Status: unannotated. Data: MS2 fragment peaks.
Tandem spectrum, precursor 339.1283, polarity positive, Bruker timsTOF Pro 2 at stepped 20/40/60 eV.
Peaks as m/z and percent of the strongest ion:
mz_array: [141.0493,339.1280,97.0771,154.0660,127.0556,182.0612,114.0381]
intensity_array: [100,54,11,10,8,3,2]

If [M+H]+ is correct, the neutral compound is 339.1283 - 1.0073 = 338.1210 Da.
71 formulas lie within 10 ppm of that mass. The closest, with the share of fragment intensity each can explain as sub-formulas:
C15H19FN4O2S -0.7 ppm, 100%
C16H23N2O2PS -2.3 ppm, 100%
C18H18N4OS +2.6 ppm, 100%
C15H16F2N4O3 +5.8 ppm, 100%
The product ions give C18H18N4OS and C15H16F2N4O3 the same support; formula: C18H18N4OS (+2.6 ppm, RDBE 12).
Consistent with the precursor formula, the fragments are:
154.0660 C11H8N+, loss of C7H11N3OS
141.0493 C6H9N2S+, loss of C12H10N2O
ID: c1(C(=O)NCc2csc(N(C)C)n2)cncc(-c2ccccc2)c1  FORMULA: C18H18N4OS
